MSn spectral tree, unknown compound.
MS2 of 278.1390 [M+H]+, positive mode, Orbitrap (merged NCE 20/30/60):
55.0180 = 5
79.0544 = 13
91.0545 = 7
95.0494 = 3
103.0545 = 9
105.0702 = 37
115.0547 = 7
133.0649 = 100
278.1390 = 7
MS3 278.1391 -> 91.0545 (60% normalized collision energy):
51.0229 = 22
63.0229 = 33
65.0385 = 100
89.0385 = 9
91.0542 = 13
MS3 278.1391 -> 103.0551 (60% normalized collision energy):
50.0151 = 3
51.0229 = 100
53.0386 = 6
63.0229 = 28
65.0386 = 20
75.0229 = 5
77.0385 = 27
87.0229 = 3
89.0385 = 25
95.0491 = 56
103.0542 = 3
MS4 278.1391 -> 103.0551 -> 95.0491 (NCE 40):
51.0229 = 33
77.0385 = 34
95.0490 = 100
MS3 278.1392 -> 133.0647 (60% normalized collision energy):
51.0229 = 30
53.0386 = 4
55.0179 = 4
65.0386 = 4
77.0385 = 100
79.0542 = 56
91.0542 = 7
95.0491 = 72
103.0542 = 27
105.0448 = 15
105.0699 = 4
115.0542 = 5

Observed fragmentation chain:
C15H20NO4+ -(C8H13NO4)-> C7H7+
C15H20NO4+ -(C7H13NO4)-> C8H7+
C15H20NO4+ -(C6H11NO3)-> C9H9O+
Q: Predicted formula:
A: C15H19NO4
Q: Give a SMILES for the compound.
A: CCc1ccccc1C(=O)N1CCC(OC)(C(=O)O)C1
